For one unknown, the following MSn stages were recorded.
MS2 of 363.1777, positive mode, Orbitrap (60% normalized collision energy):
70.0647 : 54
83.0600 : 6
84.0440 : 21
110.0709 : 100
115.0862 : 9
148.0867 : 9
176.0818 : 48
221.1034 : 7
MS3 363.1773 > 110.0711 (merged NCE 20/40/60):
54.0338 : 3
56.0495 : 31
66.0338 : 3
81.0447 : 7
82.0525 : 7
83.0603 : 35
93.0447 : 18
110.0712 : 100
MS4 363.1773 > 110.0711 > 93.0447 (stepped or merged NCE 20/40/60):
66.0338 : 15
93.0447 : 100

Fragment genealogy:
C16H23N6O4+ -(C11H15N3O4)-> C5H8N3+ -(H3N)-> C5H5N2+
{"adduct": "[M+H]+", "formula": "C16H22N6O4", "np_class": "Amino acids and Peptides / Small peptides", "smiles": "NC(=O)C1CCCN1C(=O)C(Cc1cnc[nH]1)NC(=O)C1CCC(=O)N1", "name": "protirelin"}
